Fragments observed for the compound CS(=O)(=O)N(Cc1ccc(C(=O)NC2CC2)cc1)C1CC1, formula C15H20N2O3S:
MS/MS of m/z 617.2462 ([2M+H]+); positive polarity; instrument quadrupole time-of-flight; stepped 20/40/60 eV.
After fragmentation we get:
peak_mz & RelativeIntensity & label \\
116.0499 & 0.041 & C8H6N+ \\
144.0448 & 0.060 & C9H6NO+ \\
172.0764 & 0.366 & C11H10NO+ \\
252.0694 & 1.000 & C12H14NO3S+ \\
